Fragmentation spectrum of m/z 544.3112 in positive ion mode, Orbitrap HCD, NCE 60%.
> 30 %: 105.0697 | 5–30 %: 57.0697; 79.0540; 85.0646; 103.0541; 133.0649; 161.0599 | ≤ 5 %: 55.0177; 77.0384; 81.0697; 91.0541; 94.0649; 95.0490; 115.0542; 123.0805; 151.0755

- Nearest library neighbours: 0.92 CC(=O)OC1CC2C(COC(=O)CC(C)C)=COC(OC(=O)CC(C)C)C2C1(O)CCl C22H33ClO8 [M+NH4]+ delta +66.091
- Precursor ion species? [M+NH4]+
- Predicted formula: C27H42O10
- Sum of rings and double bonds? 7
- Is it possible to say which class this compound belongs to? Tetracarboxylic acids and derivatives
- Canonical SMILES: CC(=O)OC1CC2C(COC(=O)CC(C)C)=COC(OC(=O)CC(C)C)C2C1(O)COC(=O)CC(C)C
